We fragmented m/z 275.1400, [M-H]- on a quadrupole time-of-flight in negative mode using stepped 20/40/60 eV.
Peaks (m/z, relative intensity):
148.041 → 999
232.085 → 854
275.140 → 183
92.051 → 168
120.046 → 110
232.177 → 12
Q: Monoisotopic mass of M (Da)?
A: 276.1474
Q: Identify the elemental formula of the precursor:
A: C15H19N2O3-
Q: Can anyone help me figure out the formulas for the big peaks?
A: 232.085 C12H12N2O3-, 148.041 C8H6NO2-, 120.046 C7H6NO-, 92.051 C6H6N-
Q: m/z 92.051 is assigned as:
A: C6H6N-
Q: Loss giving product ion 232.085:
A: C3H7
Q: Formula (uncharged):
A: C15H20N2O3
Q: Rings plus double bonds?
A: 7
Q: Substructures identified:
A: amide; lactam; benzene ring
Q: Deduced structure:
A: CC(C)Oc1ccc(NC(=O)C2CCC(=O)N2)cc1C
